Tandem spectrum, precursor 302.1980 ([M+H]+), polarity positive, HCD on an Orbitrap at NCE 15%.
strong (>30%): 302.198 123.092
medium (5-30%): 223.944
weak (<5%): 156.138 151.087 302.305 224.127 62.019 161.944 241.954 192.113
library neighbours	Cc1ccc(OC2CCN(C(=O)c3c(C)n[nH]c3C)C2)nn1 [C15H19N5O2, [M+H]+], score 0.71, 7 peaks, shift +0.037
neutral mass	301.1903
formula	C16H23N5O
smiles	CCOc1ncnc2c1CN(CCc1cnn(CC)c1)CC2
